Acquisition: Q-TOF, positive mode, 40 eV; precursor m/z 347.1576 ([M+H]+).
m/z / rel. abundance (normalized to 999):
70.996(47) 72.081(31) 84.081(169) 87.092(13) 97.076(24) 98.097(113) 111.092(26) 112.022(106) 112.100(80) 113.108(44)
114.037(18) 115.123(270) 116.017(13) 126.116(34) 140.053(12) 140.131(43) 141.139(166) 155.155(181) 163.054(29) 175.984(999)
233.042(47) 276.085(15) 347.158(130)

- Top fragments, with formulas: 175.984 C5H6NO2S2+; 155.155 C9H19N2+; 115.123 C6H15N2+
- Determine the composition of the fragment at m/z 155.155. C9H19N2+
- Which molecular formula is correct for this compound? C14H26N4O2S2
- Enter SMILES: C1CN(C(C)CNS(=O)(=O)c2sc(C)nc2C)CCN1CC
- What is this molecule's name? N-[2-(4-ethylpiperazin-1-yl)propyl]-2,4-dimethyl-1,3-thiazole-5-sulfonamide
